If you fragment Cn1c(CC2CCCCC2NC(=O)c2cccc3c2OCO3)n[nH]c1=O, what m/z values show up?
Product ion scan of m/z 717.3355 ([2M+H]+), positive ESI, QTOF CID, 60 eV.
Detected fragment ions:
mz,intensity,formula
194.1295,100,C10H16N3O+
149.0224,49,C8H5O3+
146.0971,12,C10H12N+
302.1501,8,
149.0266,8,
147.1020,8,
